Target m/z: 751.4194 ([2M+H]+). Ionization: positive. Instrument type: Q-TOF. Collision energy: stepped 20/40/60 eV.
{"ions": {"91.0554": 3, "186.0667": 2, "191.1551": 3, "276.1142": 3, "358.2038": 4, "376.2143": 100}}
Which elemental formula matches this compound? C22H25N5O. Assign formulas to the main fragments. 376.2143 C22H26N5O+, 358.2038 C22H24N5+, 91.0554 C7H7+. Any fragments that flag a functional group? 91.0554 = benzyl/tropylium. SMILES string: C1C(C)N(Cc2ccccc2)CCN1C(=O)c1cc(C)ccc1-n1cnnc1.
